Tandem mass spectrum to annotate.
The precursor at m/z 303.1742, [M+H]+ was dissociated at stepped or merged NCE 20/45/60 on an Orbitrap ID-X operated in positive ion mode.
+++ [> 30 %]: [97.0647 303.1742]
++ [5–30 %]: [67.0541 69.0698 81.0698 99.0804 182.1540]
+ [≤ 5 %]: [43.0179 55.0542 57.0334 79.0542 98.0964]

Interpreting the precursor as [M+H]+ gives M = 303.1742 - 1.0073, i.e. 302.1669 Da.
Taking C14H26N2O3S from the 10 candidates at 5 ppm (+1.7 ppm error, RDBE 3).
Proposed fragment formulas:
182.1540 C11H20NO+, loss of C3H7NO2S
99.0804 C6H11O+, loss of C8H16N2O2S
98.0964 C6H12N+, loss of C8H15NO3S
97.0647 C6H9O+, loss of C8H18N2O2S
81.0698 C6H9+, loss of C8H18N2O3S
79.0542 C6H7+, loss of C8H20N2O3S
69.0698 C5H9+, loss of C9H18N2O3S
67.0541 C5H7+, loss of C9H20N2O3S
43.0179 C2H3O+, loss of C12H24N2O2S
Cleaved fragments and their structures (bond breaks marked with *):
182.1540 *C1CCN(CC2CCOCC2)CC1
99.0804 *CC1CCOCC1
98.0964 *CN1CCC(*)CC1
97.0647 *CC1CCOCC1
Best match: O=S(=O)(NC1CCN(CC2CCOCC2)CC1)C1CC1 [C14H26N2O3S]
